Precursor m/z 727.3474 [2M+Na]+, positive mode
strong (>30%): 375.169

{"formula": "C21H24N2O3", "fragments": "375.169 C21H24N2NaO3+", "instrument": "Bruker timsTOF Pro 2", "collision_energy": "40 eV", "ccs": "280.3"}
